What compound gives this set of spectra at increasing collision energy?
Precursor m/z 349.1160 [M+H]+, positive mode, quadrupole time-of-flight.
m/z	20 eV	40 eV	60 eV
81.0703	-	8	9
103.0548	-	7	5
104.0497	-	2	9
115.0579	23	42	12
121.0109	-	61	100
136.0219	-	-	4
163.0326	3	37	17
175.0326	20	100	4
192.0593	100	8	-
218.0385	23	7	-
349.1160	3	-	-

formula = C16H20N4OS2
smiles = CC1(CNC(=O)NCc2nnc(-c3ccccc3)s2)CCCS1
